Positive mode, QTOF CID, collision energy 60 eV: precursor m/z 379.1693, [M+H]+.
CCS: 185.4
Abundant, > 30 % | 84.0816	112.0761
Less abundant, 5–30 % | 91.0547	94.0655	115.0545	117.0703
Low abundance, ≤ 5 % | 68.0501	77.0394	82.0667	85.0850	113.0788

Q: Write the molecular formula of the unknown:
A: C19H26N2O4S
Q: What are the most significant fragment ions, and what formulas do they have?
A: 117.0703 C9H9+, 112.0761 C6H10NO+, 84.0816 C5H10N+
Q: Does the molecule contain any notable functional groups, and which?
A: amide, sulfone, benzene ring, piperidine
Q: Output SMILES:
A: CC(C)C(=O)N1CCC(C(=O)NC2CS(=O)(=O)Cc3ccccc32)CC1
